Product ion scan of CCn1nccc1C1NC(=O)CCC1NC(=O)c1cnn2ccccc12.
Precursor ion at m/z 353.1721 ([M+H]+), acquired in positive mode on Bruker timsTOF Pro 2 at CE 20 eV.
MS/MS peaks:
m/z (Th) = 145.0401 191.1298 192.1142 218.0935 257.1042 336.1468 353.1732
Relative = 100 15 4 3 3 3 11
CCS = 188.6
